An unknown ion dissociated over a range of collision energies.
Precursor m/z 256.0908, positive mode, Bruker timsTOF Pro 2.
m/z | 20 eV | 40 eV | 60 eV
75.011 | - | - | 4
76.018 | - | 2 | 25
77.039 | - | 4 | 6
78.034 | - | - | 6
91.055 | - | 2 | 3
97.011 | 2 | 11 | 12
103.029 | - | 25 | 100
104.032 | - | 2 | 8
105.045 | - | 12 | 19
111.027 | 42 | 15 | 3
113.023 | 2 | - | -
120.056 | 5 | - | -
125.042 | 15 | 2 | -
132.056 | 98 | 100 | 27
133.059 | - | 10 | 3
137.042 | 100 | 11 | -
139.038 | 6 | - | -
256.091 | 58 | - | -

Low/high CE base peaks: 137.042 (C8H9S+) / 103.029 (C6H3N2+).
Question: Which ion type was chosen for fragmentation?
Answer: [M+H]+
Question: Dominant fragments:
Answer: 137.042 C8H9S+, 132.056 C7H6N3+, 125.042 C7H9S+, 111.027 C6H7S+, 105.045 C6H5N2+, 103.029 C6H3N2+, 97.011 C5H5S+, 76.018 C5H2N+
Question: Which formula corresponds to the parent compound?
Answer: C14H13N3S
Question: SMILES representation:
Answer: CC1c2ccsc2CCN1c1ccc(C#N)cn1
